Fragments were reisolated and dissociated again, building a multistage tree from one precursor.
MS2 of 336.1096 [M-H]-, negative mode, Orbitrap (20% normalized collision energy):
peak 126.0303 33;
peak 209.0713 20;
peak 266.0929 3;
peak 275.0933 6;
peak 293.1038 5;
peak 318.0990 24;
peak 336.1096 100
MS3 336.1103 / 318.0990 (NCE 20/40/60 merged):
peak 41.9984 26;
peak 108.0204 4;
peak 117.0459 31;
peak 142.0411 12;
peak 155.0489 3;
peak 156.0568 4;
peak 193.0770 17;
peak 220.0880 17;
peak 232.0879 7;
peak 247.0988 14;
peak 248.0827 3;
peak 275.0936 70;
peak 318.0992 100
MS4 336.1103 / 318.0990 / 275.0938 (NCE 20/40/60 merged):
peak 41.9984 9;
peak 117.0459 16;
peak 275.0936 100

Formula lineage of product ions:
C17H14N5O3-, minus H2O gives C17H12N5O2-, minus CHNO gives C16H11N4O-
Formula	C17H15N5O3
Smiles	Nc1c(C(=O)Nc2ccccc2Nc2ccccc2)[nH]c(=O)[nH]c1=O
